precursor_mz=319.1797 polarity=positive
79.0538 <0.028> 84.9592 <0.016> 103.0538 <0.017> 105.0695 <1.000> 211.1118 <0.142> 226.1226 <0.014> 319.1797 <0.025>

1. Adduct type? [M+H]+
2. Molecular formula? C21H22N2O
3. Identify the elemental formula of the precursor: C21H23N2O+
4. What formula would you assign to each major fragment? 211.1118 C15H15O+; 105.0695 C8H9+
5. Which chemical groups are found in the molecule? secondary amine, benzene ring, pyridine
6. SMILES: Cc1ccc(COc2ccc(CNCc3cccnc3)cc2)cc1
7. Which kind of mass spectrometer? Orbitrap ID-X
8. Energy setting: stepped or merged NCE 15/20/60
